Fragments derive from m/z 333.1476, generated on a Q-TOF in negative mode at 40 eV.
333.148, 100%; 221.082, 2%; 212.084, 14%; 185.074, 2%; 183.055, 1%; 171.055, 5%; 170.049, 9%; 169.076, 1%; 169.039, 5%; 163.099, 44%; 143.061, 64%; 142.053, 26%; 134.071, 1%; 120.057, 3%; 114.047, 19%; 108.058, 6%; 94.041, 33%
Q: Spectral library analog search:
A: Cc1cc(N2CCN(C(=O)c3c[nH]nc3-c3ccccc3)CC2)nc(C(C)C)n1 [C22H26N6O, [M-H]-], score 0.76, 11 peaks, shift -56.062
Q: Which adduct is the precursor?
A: [M-H]-
Q: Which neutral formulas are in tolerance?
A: C18H18N6O (+2.0 ppm), C16H23N4O2P (-3.0 ppm), C9H24ClFN6O4 (+5.1 ppm), C12H22F4N2O4 (+9.9 ppm); 49 CHNOPSFCl formulas within 10 ppm
Q: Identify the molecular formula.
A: C18H18N6O
Q: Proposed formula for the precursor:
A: C18H17N6O-
Q: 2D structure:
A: O=C(c1c[nH]nc1-c1ccccc1)N1CCN(c2cnccn2)CC1
Q: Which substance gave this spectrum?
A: 2-[4-(3-phenyl-1H-pyrazole-4-carbonyl)piperazin-1-yl]pyrazine
